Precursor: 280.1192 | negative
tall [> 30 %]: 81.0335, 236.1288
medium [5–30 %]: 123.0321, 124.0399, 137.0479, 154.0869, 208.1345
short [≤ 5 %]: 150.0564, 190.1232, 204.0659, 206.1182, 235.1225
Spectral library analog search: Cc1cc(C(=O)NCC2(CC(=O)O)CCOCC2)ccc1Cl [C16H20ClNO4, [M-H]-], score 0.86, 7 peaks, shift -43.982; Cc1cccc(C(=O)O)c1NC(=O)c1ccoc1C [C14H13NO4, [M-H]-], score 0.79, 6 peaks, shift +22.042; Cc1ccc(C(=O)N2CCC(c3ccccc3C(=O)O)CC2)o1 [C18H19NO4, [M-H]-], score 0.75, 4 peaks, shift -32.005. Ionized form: [M-H]-. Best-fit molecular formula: C14H19NO5. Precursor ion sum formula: C14H18NO5-. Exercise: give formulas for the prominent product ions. 236.1288 C13H18NO3-; 235.1225 C13H17NO3-; 208.1345 C12H18NO2-; 206.1182 C12H16NO2-; 154.0869 C8H12NO2-; 137.0479 C7H7NO2-; 124.0399 C6H6NO2-; 81.0335 C5H5O-. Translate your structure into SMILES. Cc1occc1C(=O)NCC1(CC(=O)O)CCOCC1. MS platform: Bruker timsTOF Pro 2. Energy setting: 40 eV. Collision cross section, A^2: 176.9.
